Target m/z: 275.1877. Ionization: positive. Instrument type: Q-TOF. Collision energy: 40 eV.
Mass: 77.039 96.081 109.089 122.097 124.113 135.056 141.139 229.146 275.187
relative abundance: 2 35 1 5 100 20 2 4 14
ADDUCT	[M+H]+
PRECURSOR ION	C15H23N4O+
FORMULA	C15H22N4O
SMILES	C1CCC2C(NC(=O)c3cc(C4CC4)[nH]n3)CCN2C1
